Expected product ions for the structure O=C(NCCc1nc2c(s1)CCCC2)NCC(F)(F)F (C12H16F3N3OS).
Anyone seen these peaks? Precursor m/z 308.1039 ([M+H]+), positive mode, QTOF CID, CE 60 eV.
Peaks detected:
#M/Z	RA	Ion
70.9954	63
77.0387	193
79.0545	428
85.0108	83
111.0265	22
113.0423	136
124.0222	39
125.0296	101	C6H7NS+
126.0376	129	C6H8NS+
138.0376	795	C7H8NS+
140.0334	47
152.0527	22	C8H10NS+
153.0611	201	C8H11NS+
154.0688	338	C8H12NS+
166.0689	999	C9H12NS+
168.0658	70
CCS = 165.2
